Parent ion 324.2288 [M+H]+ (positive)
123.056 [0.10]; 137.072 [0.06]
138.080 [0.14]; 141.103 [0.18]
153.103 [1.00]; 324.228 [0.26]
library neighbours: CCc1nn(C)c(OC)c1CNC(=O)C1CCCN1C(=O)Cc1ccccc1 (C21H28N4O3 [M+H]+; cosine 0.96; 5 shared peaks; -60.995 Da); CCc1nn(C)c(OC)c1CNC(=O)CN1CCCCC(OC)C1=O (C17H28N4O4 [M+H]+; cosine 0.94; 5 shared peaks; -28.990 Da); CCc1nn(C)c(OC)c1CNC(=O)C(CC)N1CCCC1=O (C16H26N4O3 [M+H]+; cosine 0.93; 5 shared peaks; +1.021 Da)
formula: C17H29N3O3
fragments: 153.103 C8H13N2O+, 141.103 C7H13N2O+, 138.080 C7H10N2O+, 137.072 C7H9N2O+, 123.056 C6H7N2O+
groups: amide, methoxy, pyrazole
smiles: O=C(NCc1c(CC)nn(C)c1OC)C1CCCOC1C(C)C
instrument: Bruker timsTOF Pro 2
collision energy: 20/40/60 eV combined
ccs: 181.2
